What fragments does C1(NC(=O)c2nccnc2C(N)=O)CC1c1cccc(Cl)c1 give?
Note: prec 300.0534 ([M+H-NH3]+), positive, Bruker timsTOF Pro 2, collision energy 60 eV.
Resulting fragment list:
- above 30% of base peak: 115.0548 [C9H7+], 116.0622 [C9H8+]
- 5-30%: 89.0399 [C7H5+], 125.0149 [C7H6Cl+]
- below 5%: 149.0172 [C9H6Cl+]
